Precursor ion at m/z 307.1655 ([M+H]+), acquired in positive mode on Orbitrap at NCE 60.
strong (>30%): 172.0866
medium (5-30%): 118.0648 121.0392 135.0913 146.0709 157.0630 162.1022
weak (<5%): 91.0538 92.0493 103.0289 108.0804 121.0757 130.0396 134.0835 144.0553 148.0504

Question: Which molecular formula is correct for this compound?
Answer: C17H18N6
Question: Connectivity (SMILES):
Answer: N#Cc1ccnc(N2CCN(c3cc(C4CC4)ncn3)CC2)c1
